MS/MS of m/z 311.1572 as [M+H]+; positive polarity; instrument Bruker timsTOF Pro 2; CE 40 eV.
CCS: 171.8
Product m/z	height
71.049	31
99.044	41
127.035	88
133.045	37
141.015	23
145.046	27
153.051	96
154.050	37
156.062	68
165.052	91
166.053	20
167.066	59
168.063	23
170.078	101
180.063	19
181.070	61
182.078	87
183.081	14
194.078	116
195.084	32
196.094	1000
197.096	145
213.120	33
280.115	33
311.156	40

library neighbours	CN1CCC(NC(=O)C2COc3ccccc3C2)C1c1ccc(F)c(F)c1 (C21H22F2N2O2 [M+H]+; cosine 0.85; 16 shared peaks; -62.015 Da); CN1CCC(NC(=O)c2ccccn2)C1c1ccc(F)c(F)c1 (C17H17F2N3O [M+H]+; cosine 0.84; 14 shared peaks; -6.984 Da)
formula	C16H20F2N2O2
rdbe	7
smiles	CN1CCC(NC(=O)C2CCOC2)C1c1ccc(F)c(F)c1
name	N-[2-(3,4-difluorophenyl)-1-methylpyrrolidin-3-yl]oxolane-3-carboxamide
